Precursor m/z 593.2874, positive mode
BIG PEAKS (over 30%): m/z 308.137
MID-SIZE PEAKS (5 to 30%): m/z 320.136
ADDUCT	[2M+Na]+
FORMULA	C16H19N3O2
FRAGMENTS	308.137 C16H19N3NaO2+
INSTRUMENT	Bruker timsTOF Pro 2
COLLISION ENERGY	40 eV
CCS	239.9
